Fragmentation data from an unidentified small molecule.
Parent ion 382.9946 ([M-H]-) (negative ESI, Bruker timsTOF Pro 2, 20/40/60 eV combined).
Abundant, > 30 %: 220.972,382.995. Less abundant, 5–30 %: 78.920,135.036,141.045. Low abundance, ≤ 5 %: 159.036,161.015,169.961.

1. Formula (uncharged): C17H10BrFN4O
2. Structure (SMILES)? N#Cc1cc(F)ccc1NC(=O)c1cnn(-c2cccc(Br)c2)c1
